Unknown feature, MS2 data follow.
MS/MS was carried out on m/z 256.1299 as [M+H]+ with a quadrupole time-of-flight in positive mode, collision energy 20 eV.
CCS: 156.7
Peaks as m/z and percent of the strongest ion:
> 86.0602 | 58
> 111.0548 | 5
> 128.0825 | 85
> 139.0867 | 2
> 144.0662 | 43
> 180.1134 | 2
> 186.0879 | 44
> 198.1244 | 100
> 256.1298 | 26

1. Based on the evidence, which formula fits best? C11H17N3O4
2. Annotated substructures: amide; alcohol; morpholine
3. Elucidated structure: CC(C)c1nc(C2CN(C(=O)CO)CCO2)no1
4. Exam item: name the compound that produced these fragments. 2-hydroxy-1-{2-[5-(propan-2-yl)-1,2,4-oxadiazol-3-yl]morpholin-4-yl}ethan-1-one
